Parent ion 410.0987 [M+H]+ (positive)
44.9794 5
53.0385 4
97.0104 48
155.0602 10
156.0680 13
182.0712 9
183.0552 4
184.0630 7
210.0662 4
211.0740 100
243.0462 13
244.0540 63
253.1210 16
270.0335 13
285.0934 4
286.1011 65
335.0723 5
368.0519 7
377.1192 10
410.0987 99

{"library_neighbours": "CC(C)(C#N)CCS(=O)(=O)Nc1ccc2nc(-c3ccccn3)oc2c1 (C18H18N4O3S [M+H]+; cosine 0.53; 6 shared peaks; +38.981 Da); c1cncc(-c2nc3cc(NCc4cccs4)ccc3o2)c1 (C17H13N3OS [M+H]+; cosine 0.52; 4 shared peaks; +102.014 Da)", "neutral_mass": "409.0919", "formula": "C21H19N3O2S2", "fragments": "377.1192 C21H19N3O2S+, 286.1011 C15H16N3OS+, 270.0335 C13H8N3O2S+, 244.0540 C12H10N3OS+, 184.0630 C11H8N2O+, 156.0680 C10H8N2+, 155.0602 C10H7N2+, 97.0104 C5H5S+", "smiles": "CC(C)N1C(=O)c2cccnc2Sc2cc(NC(=O)Cc3ccsc3)ccc21", "instrument": "Orbitrap ID-X, MSn scans merged into one pseudo-MS2", "collision_energy": "NCE 20/30/40/60 merged"}
